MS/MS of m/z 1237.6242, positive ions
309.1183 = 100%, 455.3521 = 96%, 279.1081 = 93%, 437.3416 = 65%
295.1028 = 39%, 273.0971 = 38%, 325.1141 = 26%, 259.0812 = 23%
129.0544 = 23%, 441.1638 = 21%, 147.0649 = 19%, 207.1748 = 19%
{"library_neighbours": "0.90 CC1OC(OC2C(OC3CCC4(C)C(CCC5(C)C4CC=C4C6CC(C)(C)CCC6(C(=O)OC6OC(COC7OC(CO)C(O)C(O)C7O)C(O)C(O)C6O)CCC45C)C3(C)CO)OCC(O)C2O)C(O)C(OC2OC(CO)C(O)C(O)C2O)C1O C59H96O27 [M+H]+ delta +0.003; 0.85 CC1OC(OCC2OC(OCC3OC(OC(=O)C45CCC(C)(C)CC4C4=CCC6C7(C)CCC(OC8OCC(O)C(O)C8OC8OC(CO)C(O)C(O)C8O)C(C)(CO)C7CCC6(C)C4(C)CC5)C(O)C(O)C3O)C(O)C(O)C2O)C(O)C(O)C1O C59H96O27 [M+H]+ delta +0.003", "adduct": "[M+H]+", "neutral_mass": "1236.6139", "formula": "C59H96O27", "fragments": "325.1141 C12H21O10+, 309.1183 C12H21O9+, 295.1028 C11H19O9+, 279.1081 C11H19O8+, 273.0971 C12H17O7+, 259.0812 C11H15O7+, 147.0649 C6H11O4+, 129.0544 C6H9O3+", "np_class": "Terpenoids > Triterpenoids > Oleanane triterpenoids", "smiles": "CC1OC(OC2C(CO)OC(OCC3OC(OC(=O)C45CCC(C)(C)CC4C4=CCC6C7(C)CCC(OC8OCC(O)C(OC9OC(CO)C(O)C(O)C9O)C8O)C(C)(CO)C7CCC6(C)C4(C)CC5)C(O)C(O)C3O)C(O)C2O)C(O)C(O)C1O", "name": "leiyemudanoside B", "main_family": "Lardizabalaceae", "instrument": "Orbitrap ID-X", "collision_energy": "NCE 15"}
